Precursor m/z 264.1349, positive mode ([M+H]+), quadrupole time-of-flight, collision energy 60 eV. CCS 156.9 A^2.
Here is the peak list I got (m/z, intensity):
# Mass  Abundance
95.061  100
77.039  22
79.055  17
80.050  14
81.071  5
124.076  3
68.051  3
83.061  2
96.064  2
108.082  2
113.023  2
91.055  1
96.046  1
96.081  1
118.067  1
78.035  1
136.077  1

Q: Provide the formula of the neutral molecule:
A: C13H17N3O3
Q: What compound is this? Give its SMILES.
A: Cc1cnn(CC(=O)N2C3CCC2C(C(=O)O)C3)c1
Q: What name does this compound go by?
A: 7-[2-(4-methyl-1H-pyrazol-1-yl)acetyl]-7-azabicyclo[2.2.1]heptane-2-carboxylic acid
